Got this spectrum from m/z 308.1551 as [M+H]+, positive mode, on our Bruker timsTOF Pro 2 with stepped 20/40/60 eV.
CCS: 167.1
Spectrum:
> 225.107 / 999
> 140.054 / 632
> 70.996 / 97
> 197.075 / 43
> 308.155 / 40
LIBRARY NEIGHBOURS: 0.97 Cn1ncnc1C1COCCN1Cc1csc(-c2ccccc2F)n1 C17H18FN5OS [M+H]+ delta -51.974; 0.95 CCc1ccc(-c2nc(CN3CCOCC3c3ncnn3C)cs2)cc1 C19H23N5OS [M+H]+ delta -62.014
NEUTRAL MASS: 307.1467
CANDIDATE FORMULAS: C11H19F6N3 (-1.6 ppm), C19H18FN3 (-2.1 ppm), C13H26ClN3OS (-2.2 ppm), C14H21N5OS (+3.7 ppm), C11H17N9O2 (-8.8 ppm); 24 CHNOPSFCl formulas within 10 ppm
FORMULA: C14H21N5OS
GROUPS: tertiary amine; morpholine; thiazole
SMILES: CC(C)c1nc(CN2CCOCC2c2ncnn2C)cs1
